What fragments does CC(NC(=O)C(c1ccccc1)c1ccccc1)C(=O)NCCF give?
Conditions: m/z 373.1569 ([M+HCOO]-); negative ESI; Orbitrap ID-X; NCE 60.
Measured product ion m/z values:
- 30-100%: 167.0859 [C13H11-]
- 5-30%: 41.9981 [CNO-], 44.9977, 111.0196 [C4H3N2O2-], 139.0508 [C6H7N2O2-], 165.0704 [C13H9-]
- 0-5%: 97.0403 [C4H5N2O-]
